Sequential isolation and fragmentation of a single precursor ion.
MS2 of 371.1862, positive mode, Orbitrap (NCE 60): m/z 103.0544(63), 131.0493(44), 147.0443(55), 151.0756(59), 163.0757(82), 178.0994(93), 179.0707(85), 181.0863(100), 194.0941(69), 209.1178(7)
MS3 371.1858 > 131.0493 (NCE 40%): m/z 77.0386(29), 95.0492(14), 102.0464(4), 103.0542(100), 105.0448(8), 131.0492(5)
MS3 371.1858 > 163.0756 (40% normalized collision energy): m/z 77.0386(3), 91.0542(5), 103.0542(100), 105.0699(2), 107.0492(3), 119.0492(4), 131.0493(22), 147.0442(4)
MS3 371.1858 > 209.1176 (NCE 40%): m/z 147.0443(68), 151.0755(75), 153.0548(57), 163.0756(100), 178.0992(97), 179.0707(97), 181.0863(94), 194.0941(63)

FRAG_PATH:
C22H27O5+ -(C13H20O4)-> C9H7O+
C22H27O5+ -(C12H16O3)-> C10H11O2+
C22H27O5+ -(C10H10O2)-> C12H17O3+
PRECURSOR_TYPE: [M+H-H2O]+. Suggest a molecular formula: C22H28O6. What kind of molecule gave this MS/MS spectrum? Cinnamyl alcohols. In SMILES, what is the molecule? COc1cc(C=CCO)ccc1OC(C)Cc1cc(OC)c(OC)c(OC)c1.
